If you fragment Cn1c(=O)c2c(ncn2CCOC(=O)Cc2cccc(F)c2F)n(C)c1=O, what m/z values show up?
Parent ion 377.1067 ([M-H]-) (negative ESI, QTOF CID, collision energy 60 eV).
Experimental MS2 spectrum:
179.0585; 26
164.0346; 15
153.0161; 100 [C8H3F2O-]
133.0094; 13 [C8H2FO-]
122.0374; 3
113.0031; 6 [C8HO-]
105.0151; 6 [C7H2F-]
